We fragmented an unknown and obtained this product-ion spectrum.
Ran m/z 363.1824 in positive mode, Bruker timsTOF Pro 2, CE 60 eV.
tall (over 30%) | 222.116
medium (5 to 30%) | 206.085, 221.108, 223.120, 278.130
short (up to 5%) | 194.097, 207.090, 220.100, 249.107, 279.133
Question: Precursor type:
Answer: [M+H]+
Question: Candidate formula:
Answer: C21H22N4O2
Question: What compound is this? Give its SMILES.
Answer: C(C)N1CN(C(=O)c2ccc3c(c2)ncn3-c2cc(C)ccc2C)CC1=O
